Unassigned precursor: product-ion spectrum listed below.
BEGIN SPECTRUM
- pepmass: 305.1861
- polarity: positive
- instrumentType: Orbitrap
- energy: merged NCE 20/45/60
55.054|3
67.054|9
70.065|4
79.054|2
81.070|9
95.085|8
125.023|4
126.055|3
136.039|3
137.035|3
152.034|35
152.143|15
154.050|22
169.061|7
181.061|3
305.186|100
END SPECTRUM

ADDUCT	[M+H]+
NEUTRAL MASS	304.1787
PRECURSOR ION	C17H25N2O3+
FRAGMENTS	154.050 C7H8NO3+; 152.143 C10H18N+; 152.034 C7H6NO3+; 81.070 C6H9+; 67.054 C5H7+
DIAGNOSTIC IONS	70.065 = pyrrolinium (proline/pyrrolidine immonium)
FORMULA	C17H24N2O3
RDBE	7
GROUPS	amide; methoxy; pyridine; pyrrolidine
SMILES	COc1cc(=O)[nH]cc1C(=O)N1CCCC1C1CCCCC1
